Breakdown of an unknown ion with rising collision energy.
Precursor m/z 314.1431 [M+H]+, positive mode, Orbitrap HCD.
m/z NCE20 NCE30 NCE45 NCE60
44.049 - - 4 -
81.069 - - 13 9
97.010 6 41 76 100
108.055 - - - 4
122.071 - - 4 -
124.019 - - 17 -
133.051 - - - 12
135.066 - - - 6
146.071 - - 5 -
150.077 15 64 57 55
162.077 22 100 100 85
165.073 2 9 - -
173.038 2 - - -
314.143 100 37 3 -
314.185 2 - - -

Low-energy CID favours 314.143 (C16H20N5S+), whereas high-energy CID favours 97.010 (C5H5S+).
{"fragments": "162.077 C7H8N5+, 150.077 C6H8N5+, 133.051 C6H5N4+, 97.010 C5H5S+, 81.069 C6H9+", "formula": "C16H19N5S", "smiles": "Cn1cnc2c(NCC3(c4ccsc4)CCCC3)ncnc21"}
